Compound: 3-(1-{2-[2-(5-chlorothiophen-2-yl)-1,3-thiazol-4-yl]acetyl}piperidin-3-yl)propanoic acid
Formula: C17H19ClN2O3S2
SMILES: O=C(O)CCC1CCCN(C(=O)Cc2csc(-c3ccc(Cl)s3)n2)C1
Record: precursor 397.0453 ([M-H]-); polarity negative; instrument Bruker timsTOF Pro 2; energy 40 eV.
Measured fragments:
{"x": [96.9753, 156.1025, 210.0984, 239.9327],
 "intensity": [12, 100, 5, 9],
 "ann": ["", "C8H14NO2-", "", "C9H3ClNOS2-"]}
Collision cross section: 201.2
